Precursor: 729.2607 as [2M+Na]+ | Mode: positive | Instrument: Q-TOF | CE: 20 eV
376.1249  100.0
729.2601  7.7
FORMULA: C17H18F3N3O2
